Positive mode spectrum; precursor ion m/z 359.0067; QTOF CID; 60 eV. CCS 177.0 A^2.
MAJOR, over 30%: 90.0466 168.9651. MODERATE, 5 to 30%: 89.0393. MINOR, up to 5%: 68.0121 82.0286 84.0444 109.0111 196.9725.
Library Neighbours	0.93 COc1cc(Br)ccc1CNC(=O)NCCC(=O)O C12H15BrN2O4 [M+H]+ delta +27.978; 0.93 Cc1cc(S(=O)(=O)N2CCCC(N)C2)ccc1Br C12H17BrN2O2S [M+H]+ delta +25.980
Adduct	[M+H]+
Neutral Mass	357.9987
Formula	C13H15BrN2O3S
Fragments	168.9651 C7H6Br+, 90.0466 C7H6+, 89.0393 C7H5+, 84.0444 C4H6NO+
Groups	sulfonamide; benzene ring; aryl bromide
Smiles	Cc1cc(CN(C)S(=O)(=O)c2cc(Br)ccc2C)on1
